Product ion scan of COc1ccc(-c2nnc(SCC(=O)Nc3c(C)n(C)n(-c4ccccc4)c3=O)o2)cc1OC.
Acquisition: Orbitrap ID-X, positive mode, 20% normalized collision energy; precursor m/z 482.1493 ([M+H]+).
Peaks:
Major (above 30% of base peak): 482.1487 [C23H24N5O5S+], 165.0545 | Moderate (5-30%): 276.0803 [C13H14N3O2S+], 204.1131 [C11H14N3O+], 244.1080 [C13H14N3O2+], 319.0859, 179.0813 [C9H11N2O2+], 464.1382 [C23H22N5O4S+] | Minor (below 5%): 404.1719, 219.0764, 258.0698 [C13H12N3OS+], 301.0756
